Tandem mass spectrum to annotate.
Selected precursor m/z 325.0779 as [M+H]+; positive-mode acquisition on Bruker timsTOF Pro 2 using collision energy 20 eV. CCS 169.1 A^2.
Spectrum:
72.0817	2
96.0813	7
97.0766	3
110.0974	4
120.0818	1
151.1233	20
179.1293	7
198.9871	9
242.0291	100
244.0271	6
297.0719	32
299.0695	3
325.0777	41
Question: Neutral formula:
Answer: C12H17BrN6
Question: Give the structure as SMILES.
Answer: Cn1nncc1CN1CCC(n2cc(Br)cn2)CC1
